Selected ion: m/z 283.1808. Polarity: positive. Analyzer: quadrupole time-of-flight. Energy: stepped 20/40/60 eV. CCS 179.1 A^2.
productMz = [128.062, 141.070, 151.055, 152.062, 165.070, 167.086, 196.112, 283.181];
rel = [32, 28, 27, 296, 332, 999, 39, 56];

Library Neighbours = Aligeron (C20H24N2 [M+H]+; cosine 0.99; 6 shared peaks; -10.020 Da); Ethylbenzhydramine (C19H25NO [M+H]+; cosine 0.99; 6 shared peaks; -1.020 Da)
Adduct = [M+H]+
Neutral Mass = 282.1732
Formula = C18H22N2O
Fragments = 196.112 C14H14N+, 167.086 C13H11+, 165.070 C13H9+, 152.062 C12H8+
Smiles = CC(C)NC(=O)CNCc1cccc(-c2ccccc2)c1
